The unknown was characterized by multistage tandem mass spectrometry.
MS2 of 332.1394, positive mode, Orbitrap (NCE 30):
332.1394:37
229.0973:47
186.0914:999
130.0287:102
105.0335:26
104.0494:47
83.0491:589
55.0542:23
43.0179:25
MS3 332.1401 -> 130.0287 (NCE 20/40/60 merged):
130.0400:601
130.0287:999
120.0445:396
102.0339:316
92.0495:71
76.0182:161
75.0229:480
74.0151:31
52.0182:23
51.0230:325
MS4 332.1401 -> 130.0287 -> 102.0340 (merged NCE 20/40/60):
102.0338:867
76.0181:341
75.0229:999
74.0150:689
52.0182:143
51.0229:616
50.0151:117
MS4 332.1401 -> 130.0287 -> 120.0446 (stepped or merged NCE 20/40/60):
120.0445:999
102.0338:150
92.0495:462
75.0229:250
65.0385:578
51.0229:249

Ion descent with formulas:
C20H18N3O2+ -(C12H14N2O)-> C8H4NO+ -(CO)-> C7H4N+
Which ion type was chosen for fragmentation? [M+H]+
Provide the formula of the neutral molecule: C20H17N3O2
Tentative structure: Cc1oc(-c2ccccc2)nc1CCNC(=O)c1cccc(C#N)c1
